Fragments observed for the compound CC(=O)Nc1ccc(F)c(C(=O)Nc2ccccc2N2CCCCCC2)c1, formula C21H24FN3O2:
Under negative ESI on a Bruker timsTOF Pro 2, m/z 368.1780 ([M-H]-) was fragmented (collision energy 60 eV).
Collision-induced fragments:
  132.046 : 100 [C8H6NO-]
  110.042 : 39 [C6H5FN-]
  90.035 : 30 [C6H4N-]
  82.030 : 30
  152.052 : 8 [C8H7FNO-]
  136.020 : 6 [C7H3FNO-]
Ion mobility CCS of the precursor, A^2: 187.1
